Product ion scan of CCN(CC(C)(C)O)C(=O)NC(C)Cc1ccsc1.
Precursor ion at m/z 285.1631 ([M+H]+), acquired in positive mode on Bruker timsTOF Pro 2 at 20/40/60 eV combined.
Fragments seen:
strong (>30%): 100.113 [C6H14N+]
medium (5-30%): 97.011 [C5H5S+] 98.097 [C6H12N+] 118.123 [C6H16NO+] 125.043 [C7H9S+] 126.092 [C7H12NO+] 267.153 [C14H23N2OS+]
weak (<5%): 70.066 [C4H8N+] 72.082 [C4H10N+] 85.089 [C5H11N+] 169.134 [C9H17N2O+]
Collision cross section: 164.6
